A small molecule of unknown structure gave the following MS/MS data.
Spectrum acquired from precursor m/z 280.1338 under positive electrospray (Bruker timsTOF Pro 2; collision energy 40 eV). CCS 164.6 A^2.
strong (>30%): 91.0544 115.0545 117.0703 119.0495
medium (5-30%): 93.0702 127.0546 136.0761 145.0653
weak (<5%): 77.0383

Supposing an [M+H]+ ion, M works out to 280.1338 - 1.0073 = 279.1265 Da.
For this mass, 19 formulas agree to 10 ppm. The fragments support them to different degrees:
C15H18FNO3 -2.0 ppm, 99%
C18H17NO2 +2.1 ppm, 99%
C11H14FN7O +7.7 ppm, 100%
C15H21NO2S -9.9 ppm, 99%
Parsimony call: C18H17NO2 (+2.1 ppm, RDBE 11) beats C11H14FN7O, which covers the fragments equally but needs more heteroatom kinds.
Consistent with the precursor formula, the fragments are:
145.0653 C10H9O+, loss of C8H9NO
127.0546 C10H7+, loss of C8H11NO2
119.0495 C8H7O+, loss of C10H11NO
117.0703 C9H9+, loss of C9H9NO2
115.0545 C9H7+, loss of C9H11NO2
93.0702 C7H9+, loss of C11H9NO2
91.0544 C7H7+, loss of C11H11NO2
Bond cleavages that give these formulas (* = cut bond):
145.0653 *CCc1cc2ccccc2o1
119.0495 *C(=O)c1ccccc1C
93.0702 *c1ccccc1C
91.0544 *c1ccccc1C
The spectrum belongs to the C18H17NO2 compound Cc1ccccc1C(=O)NCCc1cc2ccccc2o1.
